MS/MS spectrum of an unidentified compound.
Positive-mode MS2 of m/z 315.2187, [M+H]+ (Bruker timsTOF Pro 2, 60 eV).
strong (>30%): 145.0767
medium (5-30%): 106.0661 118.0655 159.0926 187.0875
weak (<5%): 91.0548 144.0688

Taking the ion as [M+H]+, the neutral mass is 315.2187 - 1.0073 = 314.2114 Da.
Tolerance 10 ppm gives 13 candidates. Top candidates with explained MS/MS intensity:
C15H27FN4O2 -1.2 ppm, 6%
C18H26N4O +2.4 ppm, 100%
C8H24F2N10O +3.7 ppm, 20%
C11H23FN10 +7.3 ppm, 15%
Scoring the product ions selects C18H26N4O (mass error +2.4 ppm, RDBE 8).
Going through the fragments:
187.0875 C11H11N2O+, loss of C7H16N2
159.0926 C10H11N2+, loss of C8H16N2O
145.0767 C9H9N2+, loss of C9H18N2O
118.0655 C8H8N+, loss of C10H19N3O
106.0661 C7H8N+, loss of C11H19N3O
91.0548 C7H7+, loss of C11H20N4O
Putative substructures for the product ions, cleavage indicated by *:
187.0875 *C(=O)CCc1nc2c(C)cccc2[nH]1
159.0926 *CCc1nc2c(C)cccc2[nH]1
145.0767 *Cc1nc2c(C)cccc2[nH]1
Spectrum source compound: Cc1cccc2[nH]c(CCC(=O)N3CCCC(C(C)N)C3)nc12, C18H26N4O.
